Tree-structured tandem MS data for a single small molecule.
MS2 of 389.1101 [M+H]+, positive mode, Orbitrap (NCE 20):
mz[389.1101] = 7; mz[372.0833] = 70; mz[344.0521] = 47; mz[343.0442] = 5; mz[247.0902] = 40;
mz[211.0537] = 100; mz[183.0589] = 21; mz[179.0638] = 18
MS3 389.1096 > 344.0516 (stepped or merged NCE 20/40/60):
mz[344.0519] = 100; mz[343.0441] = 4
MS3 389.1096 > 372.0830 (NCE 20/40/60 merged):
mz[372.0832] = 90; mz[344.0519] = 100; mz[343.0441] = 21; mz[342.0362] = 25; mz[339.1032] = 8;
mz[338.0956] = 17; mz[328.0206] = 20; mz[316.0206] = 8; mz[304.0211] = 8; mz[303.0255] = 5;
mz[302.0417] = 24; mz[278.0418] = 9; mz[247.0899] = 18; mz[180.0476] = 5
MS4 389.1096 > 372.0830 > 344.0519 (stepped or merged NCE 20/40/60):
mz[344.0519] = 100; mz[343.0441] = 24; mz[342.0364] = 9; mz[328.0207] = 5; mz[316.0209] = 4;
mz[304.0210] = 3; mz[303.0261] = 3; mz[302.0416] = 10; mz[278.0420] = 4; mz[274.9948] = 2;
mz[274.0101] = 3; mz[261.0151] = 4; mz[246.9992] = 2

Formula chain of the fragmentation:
C18H21N4O2S2+ -(C2H7N)-> C16H14N3O2S2+
C18H21N4O2S2+ -(H3N)-> C18H18N3O2S2+ -(C2H4)-> C16H14N3O2S2+
Molecular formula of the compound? C18H20N4O2S2
Structure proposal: CCC(Sc1nc(=O)cc(C)[nH]1)C(=O)Nc1sc2c(c1C#N)CCCC2
